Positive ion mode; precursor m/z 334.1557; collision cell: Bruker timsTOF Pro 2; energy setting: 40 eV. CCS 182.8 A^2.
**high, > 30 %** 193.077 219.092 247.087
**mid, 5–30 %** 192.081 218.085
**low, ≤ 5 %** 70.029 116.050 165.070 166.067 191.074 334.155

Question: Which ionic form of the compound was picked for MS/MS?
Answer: [M+H]+
Question: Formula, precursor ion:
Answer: C20H20N3O2+
Question: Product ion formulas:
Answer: 247.087 C16H11N2O+, 219.092 C15H11N2+, 218.085 C15H10N2+
Question: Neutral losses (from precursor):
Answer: C4H9NO (morpholine) to 247.087
Question: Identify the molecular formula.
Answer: C20H19N3O2
Question: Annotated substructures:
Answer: amide; benzene ring; morpholine; pyrazole
Question: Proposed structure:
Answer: O=C(c1cccc(-n2nccc2-c2ccccc2)c1)N1CCOCC1
